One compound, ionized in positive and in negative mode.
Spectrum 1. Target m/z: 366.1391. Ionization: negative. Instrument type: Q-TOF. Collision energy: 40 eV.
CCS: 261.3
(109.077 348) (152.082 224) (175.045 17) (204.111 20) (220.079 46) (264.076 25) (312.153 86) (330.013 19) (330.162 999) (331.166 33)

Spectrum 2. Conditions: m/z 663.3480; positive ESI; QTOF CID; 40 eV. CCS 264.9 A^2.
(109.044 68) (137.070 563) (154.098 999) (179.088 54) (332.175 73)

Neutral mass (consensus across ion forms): 331.1697 from 366.1391 as [M+Cl]-, 331.1704 from 663.3480 as [2M+H]+
1. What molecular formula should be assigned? C18H22FN3O2
2. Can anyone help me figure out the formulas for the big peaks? from the [2M+H]+ precursor, 154.098 C7H12N3O+, 137.070 C7H9N2O+, 109.044 C7H6F+
3. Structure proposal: CC(C)c1cc(C(=O)NC2(c3cccc(F)c3)CCOCC2)n[nH]1
